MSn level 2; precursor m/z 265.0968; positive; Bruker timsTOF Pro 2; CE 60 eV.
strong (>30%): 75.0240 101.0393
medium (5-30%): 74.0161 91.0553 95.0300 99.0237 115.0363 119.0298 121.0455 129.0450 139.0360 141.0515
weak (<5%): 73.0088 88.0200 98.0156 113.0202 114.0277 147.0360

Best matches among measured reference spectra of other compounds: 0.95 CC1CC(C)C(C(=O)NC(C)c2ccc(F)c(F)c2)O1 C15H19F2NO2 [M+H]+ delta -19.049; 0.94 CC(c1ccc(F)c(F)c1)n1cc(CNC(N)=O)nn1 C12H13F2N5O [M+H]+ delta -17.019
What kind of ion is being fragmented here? [M+H]+
Anyone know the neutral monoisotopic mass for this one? 264.0886
Formula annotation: C11H12F4N2O
Formula, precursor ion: C11H13F4N2O+
Which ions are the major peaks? 141.0515 C8H7F2+; 75.0240 C3H4FO+; 74.0161 C3H3FO+
Q: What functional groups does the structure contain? urea; benzene ring; aryl fluoride
Annotation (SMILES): O=C(NCCc1ccc(F)c(F)c1)NCC(F)F
